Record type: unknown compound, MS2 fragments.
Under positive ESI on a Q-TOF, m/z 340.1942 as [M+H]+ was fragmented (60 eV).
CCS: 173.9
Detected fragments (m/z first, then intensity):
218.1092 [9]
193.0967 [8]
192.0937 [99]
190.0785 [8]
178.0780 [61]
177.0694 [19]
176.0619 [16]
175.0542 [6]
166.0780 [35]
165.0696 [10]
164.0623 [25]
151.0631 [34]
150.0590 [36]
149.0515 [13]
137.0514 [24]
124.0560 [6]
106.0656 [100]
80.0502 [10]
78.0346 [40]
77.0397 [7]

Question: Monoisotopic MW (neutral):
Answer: 339.1859
Question: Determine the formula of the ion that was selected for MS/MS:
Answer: C19H23FN5+
Question: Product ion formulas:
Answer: 192.0937 C10H11FN3+; 178.0780 C9H9FN3+; 106.0656 C7H8N+
Question: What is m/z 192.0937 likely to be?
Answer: C10H11FN3+
Question: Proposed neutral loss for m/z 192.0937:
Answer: C9H12N2
Question: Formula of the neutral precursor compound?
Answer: C19H22FN5
Question: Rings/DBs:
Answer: 11
Question: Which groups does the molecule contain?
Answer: tertiary amine; benzene ring; pyridine; piperazine; imidazole; aryl fluoride
Question: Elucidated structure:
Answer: CC(c1ccccn1)N1CCN(c2nc3c(F)cccc3n2C)CC1
Question: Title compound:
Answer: 4-fluoro-1-methyl-2-{4-[1-(pyridin-2-yl)ethyl]piperazin-1-yl}-1H-1,3-benzodiazole
